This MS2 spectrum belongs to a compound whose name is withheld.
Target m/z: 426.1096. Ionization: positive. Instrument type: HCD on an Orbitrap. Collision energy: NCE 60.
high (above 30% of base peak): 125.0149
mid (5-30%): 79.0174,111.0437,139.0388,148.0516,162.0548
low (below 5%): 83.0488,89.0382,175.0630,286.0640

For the [M+H]+ case the neutral comes to 426.1096 - 1.0073 = 425.1023 Da.
Taking C23H20ClNO5 from the 116 candidates at 5 ppm (-1.6 ppm error, RDBE 14).
Formulas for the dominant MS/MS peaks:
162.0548 C9H8NO2+, loss of C14H13ClO3
139.0388 C7H7O3+, loss of C16H14ClNO2
125.0149 C7H6Cl+, loss of C16H15NO5; chlorobenzyl
111.0437 C6H7O2+, loss of C17H14ClNO3
79.0174 C5H3O+, loss of C18H18ClNO4
Fragment-to-structure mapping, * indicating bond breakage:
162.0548 *Oc1cccc2c1CCN(*)C2=O
139.0388 *Cc1ccc(C(=O)OC)o1
125.0149 *Cc1ccc(Cl)cc1
111.0437 *Cc1ccc(C(*)=O)o1
Compound: COC(=O)c1ccc(COc2cccc3c2CCN(Cc2ccc(Cl)cc2)C3=O)o1; Formula: C23H20ClNO5
